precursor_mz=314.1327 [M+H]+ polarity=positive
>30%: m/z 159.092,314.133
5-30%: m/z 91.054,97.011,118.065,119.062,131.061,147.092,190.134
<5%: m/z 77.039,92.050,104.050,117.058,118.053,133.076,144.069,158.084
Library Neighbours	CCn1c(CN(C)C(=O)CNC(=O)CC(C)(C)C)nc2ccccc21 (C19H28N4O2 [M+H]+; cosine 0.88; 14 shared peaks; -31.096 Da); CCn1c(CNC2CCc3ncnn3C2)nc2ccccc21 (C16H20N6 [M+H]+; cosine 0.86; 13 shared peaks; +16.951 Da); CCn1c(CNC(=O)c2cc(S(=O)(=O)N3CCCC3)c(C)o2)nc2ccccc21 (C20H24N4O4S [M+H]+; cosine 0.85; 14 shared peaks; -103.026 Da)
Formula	C17H19N3OS
Precursor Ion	C17H20N3OS+
Fragments	190.134 C11H16N3+; 159.092 C10H11N2+; 131.061 C8H7N2+
Diagnostic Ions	77.039 = phenyl
Name	N-[(1-ethyl-1H-1,3-benzodiazol-2-yl)methyl]-N-methyl-2-(thiophen-2-yl)acetamide
Smiles	CCn1c(CN(C)C(=O)Cc2cccs2)nc2ccccc21
Instrument	Bruker timsTOF Pro 2
Collision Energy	20/40/60 eV combined
Ccs	170.2
